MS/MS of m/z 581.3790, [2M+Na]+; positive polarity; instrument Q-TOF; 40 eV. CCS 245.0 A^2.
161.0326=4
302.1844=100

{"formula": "C15H25N3O2", "rdbe": "5", "smiles": "Cc1ocnc1CNC(=O)N1CCCCC1CC(C)C"}
